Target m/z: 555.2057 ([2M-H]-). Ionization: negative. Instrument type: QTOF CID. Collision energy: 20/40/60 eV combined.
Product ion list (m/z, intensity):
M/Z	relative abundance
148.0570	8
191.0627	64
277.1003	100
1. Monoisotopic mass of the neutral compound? 278.1067
2. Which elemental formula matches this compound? C14H15FN2O3
3. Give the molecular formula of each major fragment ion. 191.0627 C10H8FN2O-, 148.0570 C9H7FN-
4. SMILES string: Cc1cc(F)cc2[nH]c(C(=O)NCC(C)C(=O)O)cc12
